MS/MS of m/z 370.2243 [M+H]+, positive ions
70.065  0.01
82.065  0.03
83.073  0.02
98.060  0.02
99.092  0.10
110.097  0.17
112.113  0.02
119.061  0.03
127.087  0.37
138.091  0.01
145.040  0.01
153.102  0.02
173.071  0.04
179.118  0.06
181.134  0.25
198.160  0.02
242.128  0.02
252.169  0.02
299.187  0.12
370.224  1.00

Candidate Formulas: C11H29FN9O2P (+1.2 ppm), C20H27N5O2 (+1.5 ppm), C17H28FN5O3 (-1.6 ppm), C16H35NO6S (-4.0 ppm), C14H32ClN5O4 (+7.4 ppm); 34 CHNOPSFCl formulas within 10 ppm
Formula: C20H27N5O2
Fragments: 181.134 C10H17N2O+, 127.087 C6H11N2O+, 110.097 C7H12N+
Groups: amide; lactam; tertiary amine; benzene ring; piperidine; imidazole
Smiles: CN1CCC(N2CCC(NC(=O)CCn3cnc4ccccc43)CC2)C1=O
Instrument: Bruker timsTOF Pro 2
Collision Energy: 20/40/60 eV combined
Ccs: 183.8
